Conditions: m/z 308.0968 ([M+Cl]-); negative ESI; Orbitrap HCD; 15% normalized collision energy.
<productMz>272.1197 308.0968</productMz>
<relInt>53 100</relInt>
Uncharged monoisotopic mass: 273.1277. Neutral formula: C15H16FN3O. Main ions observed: 272.1197 C15H15FN3O-. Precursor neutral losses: ClH (hydrogen chloride) to 272.1197. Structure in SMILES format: CC1(c2ccc(F)cc2)CC1NC(=O)Cc1ccn[nH]1. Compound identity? N-[2-(4-fluorophenyl)-2-methylcyclopropyl]-2-(1H-pyrazol-5-yl)acetamide.
